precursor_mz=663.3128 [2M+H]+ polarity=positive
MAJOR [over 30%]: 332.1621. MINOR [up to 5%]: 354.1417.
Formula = C17H21N3O4
Fragments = 332.1621 C17H22N3O4+
Rdbe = 9
Instrument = Bruker timsTOF Pro 2
Collision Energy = 20 eV
Ccs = 240.5
